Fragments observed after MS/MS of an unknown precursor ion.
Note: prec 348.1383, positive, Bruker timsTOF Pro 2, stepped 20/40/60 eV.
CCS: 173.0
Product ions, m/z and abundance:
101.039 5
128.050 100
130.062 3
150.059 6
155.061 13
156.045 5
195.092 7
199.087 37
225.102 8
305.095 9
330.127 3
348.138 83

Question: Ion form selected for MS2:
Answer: [M+H]+
Question: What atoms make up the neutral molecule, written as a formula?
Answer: C17H21N3O3S
Question: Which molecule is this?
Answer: 1-[4-(2-methanesulfonylethyl)piperazine-1-carbonyl]isoquinoline
Question: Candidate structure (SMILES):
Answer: CS(=O)(=O)CCN1CCN(C(=O)c2nccc3ccccc23)CC1
